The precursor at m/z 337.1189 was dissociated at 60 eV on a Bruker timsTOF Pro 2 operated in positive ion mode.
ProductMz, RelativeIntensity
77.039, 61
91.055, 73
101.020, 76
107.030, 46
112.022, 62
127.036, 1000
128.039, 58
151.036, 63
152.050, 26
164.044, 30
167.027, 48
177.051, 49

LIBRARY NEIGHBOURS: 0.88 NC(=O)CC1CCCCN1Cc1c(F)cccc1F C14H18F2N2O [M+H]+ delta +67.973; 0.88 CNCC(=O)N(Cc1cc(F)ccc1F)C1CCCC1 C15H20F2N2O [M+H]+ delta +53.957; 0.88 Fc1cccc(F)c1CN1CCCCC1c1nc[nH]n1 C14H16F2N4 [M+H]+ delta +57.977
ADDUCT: [M+H]+
CANDIDATE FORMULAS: C17H18F2N2OS (+2.5 ppm), C15H20F3O3P (+4.2 ppm), C11H21Cl2F3N4 (+6.2 ppm), C13H24ClF3O2S (-6.4 ppm), C8H17F4N6O2P (+8.8 ppm); 79 CHNOPSFCl formulas within 10 ppm
FORMULA: C17H18F2N2OS
FRAGMENTS: 167.027 C7H7N2OS+, 127.036 C7H5F2+, 112.022 C5H6NS+, 107.030 C7H4F+, 77.039 C6H5+
RDBE: 9
GROUPS: amide; benzene ring; thiazole; aryl fluoride
SMILES: CN(Cc1ccc(F)c(F)c1)C(=O)c1scnc1C1CCCC1
NAME: 4-cyclopentyl-N-[(3,4-difluorophenyl)methyl]-N-methyl-1,3-thiazole-5-carboxamide
